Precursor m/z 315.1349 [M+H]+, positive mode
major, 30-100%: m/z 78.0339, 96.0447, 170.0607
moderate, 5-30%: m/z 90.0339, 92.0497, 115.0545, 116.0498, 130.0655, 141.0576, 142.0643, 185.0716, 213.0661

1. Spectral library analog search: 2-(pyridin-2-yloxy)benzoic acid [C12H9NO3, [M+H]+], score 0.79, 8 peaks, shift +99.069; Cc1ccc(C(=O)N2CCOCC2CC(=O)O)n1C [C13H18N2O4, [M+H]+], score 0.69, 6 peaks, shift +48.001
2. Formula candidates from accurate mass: C10H18N8O2S (+0.9 ppm), C17H18N2O4 (+3.1 ppm), C12H24FO6P (-5.8 ppm); 48 CHNOPSFCl formulas within 10 ppm
3. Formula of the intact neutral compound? C17H18N2O4
4. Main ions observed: 213.0661 C12H9N2O2+; 185.0716 C11H9N2O+; 170.0607 C11H8NO+; 142.0643 C10H8N+; 141.0576 C10H7N+; 96.0447 C5H6NO+; 92.0497 C6H6N+; 78.0339 C5H4N+
5. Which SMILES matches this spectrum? CC(C)(CC(=O)Nc1cccc(Oc2ccccn2)c1)C(=O)O
6. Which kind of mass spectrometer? Bruker timsTOF Pro 2
7. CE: 60 eV
8. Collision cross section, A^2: 172.2
